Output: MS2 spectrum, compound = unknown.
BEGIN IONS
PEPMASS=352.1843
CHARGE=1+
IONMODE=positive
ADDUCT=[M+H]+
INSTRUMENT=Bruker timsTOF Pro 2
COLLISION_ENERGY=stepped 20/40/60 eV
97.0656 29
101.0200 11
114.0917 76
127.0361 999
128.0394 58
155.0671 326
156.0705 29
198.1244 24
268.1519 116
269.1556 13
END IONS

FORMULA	C18H23F2N3O2
SMILES	CCC(NC(c1nc(C)no1)C1CCOCC1)c1ccc(F)cc1F
